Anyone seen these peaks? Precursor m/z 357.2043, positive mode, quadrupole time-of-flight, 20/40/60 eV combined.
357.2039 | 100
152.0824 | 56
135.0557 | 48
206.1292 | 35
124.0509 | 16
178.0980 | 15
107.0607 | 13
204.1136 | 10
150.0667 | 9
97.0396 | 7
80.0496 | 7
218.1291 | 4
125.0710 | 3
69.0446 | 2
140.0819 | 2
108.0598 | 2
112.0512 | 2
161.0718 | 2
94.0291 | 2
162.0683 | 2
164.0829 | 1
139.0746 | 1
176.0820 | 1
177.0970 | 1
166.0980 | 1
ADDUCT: [M+H]+
CANDIDATE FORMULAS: C18H24N6O2 (+2.7 ppm), C13H22F2N10 (-7.5 ppm), C11H29FN8S2 (+8.3 ppm); 47 CHNOPSFCl formulas within 10 ppm
FORMULA: C18H24N6O2
FRAGMENTS: 206.1292 C11H16N3O+; 204.1136 C11H14N3O+; 178.0980 C9H12N3O+; 152.0824 C7H10N3O+; 150.0667 C7H8N3O+; 135.0557 C7H7N2O+; 124.0509 C5H6N3O+; 107.0607 C6H7N2+
GROUPS: amide; piperidine; pyrimidine
SMILES: CCn1ccnc(N2CCC(NC(=O)c3cnc(C)nc3C)CC2)c1=O
